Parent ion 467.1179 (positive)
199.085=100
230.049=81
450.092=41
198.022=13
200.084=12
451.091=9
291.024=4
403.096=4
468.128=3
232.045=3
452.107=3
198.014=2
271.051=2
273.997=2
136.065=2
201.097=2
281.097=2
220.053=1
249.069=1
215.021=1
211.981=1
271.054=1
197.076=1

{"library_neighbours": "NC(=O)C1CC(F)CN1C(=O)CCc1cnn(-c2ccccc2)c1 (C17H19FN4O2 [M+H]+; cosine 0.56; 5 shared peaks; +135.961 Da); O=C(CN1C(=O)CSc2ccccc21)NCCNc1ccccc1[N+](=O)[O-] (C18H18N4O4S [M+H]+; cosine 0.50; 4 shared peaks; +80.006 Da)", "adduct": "[M+Na]+", "candidate_formulas": "C21H24N4O3S2 (-0.7 ppm), C17H21FN4O9 (-1.3 ppm), C13H23ClF2N8O3S (+3.7 ppm), C20H20F4N2O5 (-4.9 ppm); 288 CHNOPSFCl formulas within 10 ppm", "formula": "C21H24N4O3S2", "neutral_losses": "H3N (ammonia) to 450.092", "smiles": "COCCn1c(SCC(=O)Nc2sc3c(c2C(N)=O)CCCC3)nc2ccccc21", "instrument": "Bruker timsTOF Pro 2", "collision_energy": "40 eV", "ccs": "202.2"}
